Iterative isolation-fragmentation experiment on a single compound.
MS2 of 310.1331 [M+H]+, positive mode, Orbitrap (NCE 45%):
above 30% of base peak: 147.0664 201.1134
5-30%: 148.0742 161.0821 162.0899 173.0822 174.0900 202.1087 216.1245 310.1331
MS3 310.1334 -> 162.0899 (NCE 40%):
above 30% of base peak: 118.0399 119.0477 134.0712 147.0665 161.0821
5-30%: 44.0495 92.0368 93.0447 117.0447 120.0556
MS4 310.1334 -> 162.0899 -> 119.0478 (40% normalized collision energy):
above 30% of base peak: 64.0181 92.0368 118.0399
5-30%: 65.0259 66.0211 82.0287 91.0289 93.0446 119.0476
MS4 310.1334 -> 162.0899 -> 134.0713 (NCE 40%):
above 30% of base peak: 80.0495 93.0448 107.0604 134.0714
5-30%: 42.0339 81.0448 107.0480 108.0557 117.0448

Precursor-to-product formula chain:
C13H20N5O2S+ -(C5H10NO2S)-> C8H10N4+ -(C2H5N)-> C6H5N3+
C13H20N5O2S+ -(C5H10NO2S)-> C8H10N4+ -(CH2N)-> C7H8N3+
Top-ranked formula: C13H19N5O2S
Canonical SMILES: C1CC(N(C)S(C)(=O)=O)CCN1c1ncnc2[nH]ccc12
Name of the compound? N-methyl-N-(1-{7H-pyrrolo[2,3-d]pyrimidin-4-yl}piperidin-4-yl)methanesulfonamide
